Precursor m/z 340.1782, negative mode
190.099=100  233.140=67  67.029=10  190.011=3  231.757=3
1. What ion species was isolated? [M-H]-
2. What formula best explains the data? C18H23N5O2
3. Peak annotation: 233.140 C12H17N4O-; 190.099 C10H12N3O-; 67.029 C3H3N2-
4. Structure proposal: Cc1c[nH]cc1C(=O)N1CCC(c2cc(O)nc(N3CCCC3)n2)C1
5. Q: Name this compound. 6-[1-(4-methyl-1H-pyrrole-3-carbonyl)pyrrolidin-3-yl]-2-(pyrrolidin-1-yl)pyrimidin-4-ol
6. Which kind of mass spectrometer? Bruker timsTOF Pro 2
7. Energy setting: 60 eV
8. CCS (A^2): 198.3
